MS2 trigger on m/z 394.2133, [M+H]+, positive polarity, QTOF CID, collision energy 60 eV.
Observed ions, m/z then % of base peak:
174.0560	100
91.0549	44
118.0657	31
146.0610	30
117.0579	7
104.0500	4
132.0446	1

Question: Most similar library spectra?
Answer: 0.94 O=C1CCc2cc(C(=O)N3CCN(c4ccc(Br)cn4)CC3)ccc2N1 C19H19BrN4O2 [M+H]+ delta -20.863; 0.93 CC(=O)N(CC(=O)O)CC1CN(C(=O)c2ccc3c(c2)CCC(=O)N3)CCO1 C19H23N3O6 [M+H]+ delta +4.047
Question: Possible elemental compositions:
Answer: C23H27N3O3 (+2.0 ppm), C13H28ClF4N7 (+7.5 ppm), C17H32ClN3O5 (+7.6 ppm), C17H32FN3O4S (-9.5 ppm); 61 CHNOPSFCl formulas within 10 ppm
Question: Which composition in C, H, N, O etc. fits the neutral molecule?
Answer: C23H27N3O3
Question: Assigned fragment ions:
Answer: 174.0560 C10H8NO2+; 118.0657 C8H8N+; 91.0549 C7H7+
Question: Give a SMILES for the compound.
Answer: c12ccc(C(=O)NCC3CN(Cc4ccccc4)CCCO3)cc1CCC(=O)N2
